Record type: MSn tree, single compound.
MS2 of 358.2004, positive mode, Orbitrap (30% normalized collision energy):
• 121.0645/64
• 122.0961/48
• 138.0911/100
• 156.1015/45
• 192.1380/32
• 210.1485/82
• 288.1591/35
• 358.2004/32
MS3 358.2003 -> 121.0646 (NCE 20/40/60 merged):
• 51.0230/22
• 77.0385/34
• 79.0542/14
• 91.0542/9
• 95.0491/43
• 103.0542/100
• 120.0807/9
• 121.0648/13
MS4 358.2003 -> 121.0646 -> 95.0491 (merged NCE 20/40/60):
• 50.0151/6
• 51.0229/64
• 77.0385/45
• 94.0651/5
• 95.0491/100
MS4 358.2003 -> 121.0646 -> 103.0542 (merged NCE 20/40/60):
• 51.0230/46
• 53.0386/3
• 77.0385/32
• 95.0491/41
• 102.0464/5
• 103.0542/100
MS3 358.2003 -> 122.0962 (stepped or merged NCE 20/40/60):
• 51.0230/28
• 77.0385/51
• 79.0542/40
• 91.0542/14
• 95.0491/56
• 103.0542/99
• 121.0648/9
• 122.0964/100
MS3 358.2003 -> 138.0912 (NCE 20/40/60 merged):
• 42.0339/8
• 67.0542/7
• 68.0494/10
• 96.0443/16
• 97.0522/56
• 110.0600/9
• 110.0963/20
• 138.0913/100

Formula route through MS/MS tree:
C21H28NO4+ -(C13H19NO3)-> C8H9O+ -(C2H2)-> C6H7O+
C21H28NO4+ -(C13H19NO3)-> C8H9O+ -(H2O)-> C8H7+
C21H28NO4+ -(C13H16O4)-> C8H12N+
C21H28NO4+ -(C13H16O3)-> C8H12NO+
1. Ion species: [M]+
2. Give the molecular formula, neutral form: C21H28NO4+
3. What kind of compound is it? Organic acids and derivatives > Hydroxy acids and derivatives > Beta hydroxy acids and derivatives
4. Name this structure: cimetropium
5. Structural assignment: C[N+]1(CC2CC2)C2CC(OC(=O)C(CO)c3ccccc3)CC1C1OC12
